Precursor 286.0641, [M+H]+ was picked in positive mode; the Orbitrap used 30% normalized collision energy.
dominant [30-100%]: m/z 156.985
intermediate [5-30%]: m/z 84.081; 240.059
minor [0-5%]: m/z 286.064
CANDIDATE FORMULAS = C13H13ClFNO3 (+0.1 ppm), C14H8F5N (-3.0 ppm), C9H14F3N3S2 (-4.6 ppm); 20 CHNOPSFCl formulas within 5 ppm
FORMULA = C13H13ClFNO3
FRAGMENTS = 240.059 C12H12ClFNO+; 156.985 C7H3ClFO+; 84.081 C5H10N+
NAME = 1-(4-chloro-2-fluorobenzoyl)-3-methylpyrrolidine-3-carboxylic acid
SMILES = c1c(Cl)ccc(C(=O)N2CCC(C)(C(=O)O)C2)c1F
